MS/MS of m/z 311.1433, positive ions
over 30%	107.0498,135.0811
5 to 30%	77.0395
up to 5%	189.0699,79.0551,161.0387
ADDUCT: [M+H]+
FORMULA: C15H22N2O3S
FRAGMENTS: 135.0811 C9H11O+; 107.0498 C7H7O+; 77.0395 C6H5+
DIAGNOSTIC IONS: 107.0498 = hydroxybenzyl, 77.0395 = phenyl
SMILES: CCOc1ccc(CNS(=O)(=O)N2CC3CCC2C3)cc1
INSTRUMENT: Bruker timsTOF Pro 2
COLLISION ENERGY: stepped 20/40/60 eV
CCS: 164.3
